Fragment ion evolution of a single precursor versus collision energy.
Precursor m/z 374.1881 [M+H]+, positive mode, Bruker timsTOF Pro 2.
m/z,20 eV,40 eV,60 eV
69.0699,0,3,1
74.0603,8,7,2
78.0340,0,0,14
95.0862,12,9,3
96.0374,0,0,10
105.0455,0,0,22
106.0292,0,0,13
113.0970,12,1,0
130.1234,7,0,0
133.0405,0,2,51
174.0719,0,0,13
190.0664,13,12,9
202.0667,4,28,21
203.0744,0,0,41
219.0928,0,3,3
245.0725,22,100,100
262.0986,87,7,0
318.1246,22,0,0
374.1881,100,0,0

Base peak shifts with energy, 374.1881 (C20H25FN3O3+) first, then 245.0725 (C13H10FN2O2+) at the top of the ramp.
What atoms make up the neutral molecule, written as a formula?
C20H24FN3O3
Q: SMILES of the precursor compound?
CC1(C)CC(NC(=O)NCc2ccc(Oc3ccc(F)cc3)nc2)CCO1
